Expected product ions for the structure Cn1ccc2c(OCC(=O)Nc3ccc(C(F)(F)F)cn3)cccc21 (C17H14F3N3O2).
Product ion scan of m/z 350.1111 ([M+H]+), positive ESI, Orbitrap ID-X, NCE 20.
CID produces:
m/z;RelativeIntensity;assignment
146.060;3;C9H8NO+
148.076;22;C9H10NO+
160.076;9;C10H10NO+
163.048;36;C6H6F3N2+
188.071;82;C11H10NO2+
203.043;100;C8H6F3N2O+
332.101;30;C17H13F3N3O+
350.111;13;C17H15F3N3O2+
